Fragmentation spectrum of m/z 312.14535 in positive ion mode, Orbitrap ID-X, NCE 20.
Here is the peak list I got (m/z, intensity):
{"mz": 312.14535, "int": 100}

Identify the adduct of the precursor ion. [M+H]+
If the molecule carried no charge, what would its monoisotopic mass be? 311.1382
What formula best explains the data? C16H17N5O2
